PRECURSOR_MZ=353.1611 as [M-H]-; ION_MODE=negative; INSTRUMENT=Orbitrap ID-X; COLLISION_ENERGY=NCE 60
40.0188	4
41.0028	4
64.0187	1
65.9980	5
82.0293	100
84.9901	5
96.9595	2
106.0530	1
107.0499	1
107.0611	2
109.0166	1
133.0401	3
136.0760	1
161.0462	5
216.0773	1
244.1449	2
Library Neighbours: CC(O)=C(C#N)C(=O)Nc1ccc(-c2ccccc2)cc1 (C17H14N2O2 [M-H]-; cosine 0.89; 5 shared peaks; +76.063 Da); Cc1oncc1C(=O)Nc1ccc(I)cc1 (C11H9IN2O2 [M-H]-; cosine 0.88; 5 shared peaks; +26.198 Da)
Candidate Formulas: C11H23F5N4O3 (-1.9 ppm), C12H19FN10O2 (+2.1 ppm), C19H22N4O3 (-2.3 ppm); 28 CHNOPSFCl formulas within 5 ppm
Formula: C19H22N4O3
Smiles: Cc1oncc1C(=O)Nc1ccc(NC(=O)C2CC23CCNCC3)cc1
